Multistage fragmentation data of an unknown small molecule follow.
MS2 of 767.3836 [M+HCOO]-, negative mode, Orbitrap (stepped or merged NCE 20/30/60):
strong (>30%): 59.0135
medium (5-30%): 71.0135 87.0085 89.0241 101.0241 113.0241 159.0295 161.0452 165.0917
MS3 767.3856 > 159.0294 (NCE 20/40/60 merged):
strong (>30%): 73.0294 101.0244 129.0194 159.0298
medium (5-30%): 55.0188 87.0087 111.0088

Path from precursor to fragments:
C39H59O15- -(C33H52O10)-> C6H7O5-
Neutral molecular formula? C38H58O13
Proposed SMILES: CC12CC(O)C(C(C)(O)C(=O)CCC(C)(C)OC(C)=O)C1(C)CC(=O)C1(C)C3CC(OC4OC(CO)C(O)C(O)C4O)C(=O)C(C)(C)C3=CCC12
Annotated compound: Arvenin II
Natural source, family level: Cucurbitaceae
